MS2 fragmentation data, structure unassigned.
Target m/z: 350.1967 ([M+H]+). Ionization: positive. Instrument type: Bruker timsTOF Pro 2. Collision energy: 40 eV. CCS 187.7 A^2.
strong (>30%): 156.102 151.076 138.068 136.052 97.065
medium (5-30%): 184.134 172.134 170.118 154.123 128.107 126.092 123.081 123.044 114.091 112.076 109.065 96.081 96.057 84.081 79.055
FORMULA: C19H27NO5
SMILES: COc1cc(C)ccc1OCC(=O)N1CC(C)OC2(CCOCC2)C1
NAME: 2-(2-methoxy-4-methylphenoxy)-1-{2-methyl-1,9-dioxa-4-azaspiro[5.5]undecan-4-yl}ethan-1-one
